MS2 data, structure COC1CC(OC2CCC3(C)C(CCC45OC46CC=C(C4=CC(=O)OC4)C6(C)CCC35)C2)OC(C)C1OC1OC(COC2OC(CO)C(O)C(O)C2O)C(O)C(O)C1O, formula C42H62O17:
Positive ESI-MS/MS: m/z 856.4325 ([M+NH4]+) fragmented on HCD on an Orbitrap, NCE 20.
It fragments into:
(69.033,4) "C4H5O+"
(85.028,7) "C4H5O2+"
(95.049,24) "C6H7O+"
(97.064,2) "C6H9O+"
(113.059,100) "C6H9O2+"
(127.038,5) "C6H7O3+"
(145.049,25) "C6H9O4+"
(145.085,36) "C7H13O3+"
(163.060,17) "C6H11O5+"
(189.075,8) "C8H13O5+"
(239.091,3) "C12H15O5+"
(257.102,10) "C12H17O6+"
(275.113,8) "C12H19O7+"
(289.092,3) "C12H17O8+"
(325.113,32) "C12H21O10+"
(353.210,3) "C23H29O3+"
(371.222,46) "C23H31O4+"
